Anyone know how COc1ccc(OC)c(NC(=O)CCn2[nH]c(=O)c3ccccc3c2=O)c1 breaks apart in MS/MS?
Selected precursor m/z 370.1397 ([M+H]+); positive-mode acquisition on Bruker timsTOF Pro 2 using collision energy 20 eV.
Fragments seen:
peakList = [(154.086, 10, "C8H12NO2+"), (163.051, 3, "C8H7N2O2+"), (175.051, 10, "C9H7N2O2+"), (208.098, 4, "C11H14NO3+"), (217.061, 100, "C11H9N2O3+")]
Ion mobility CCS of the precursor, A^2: 190.7
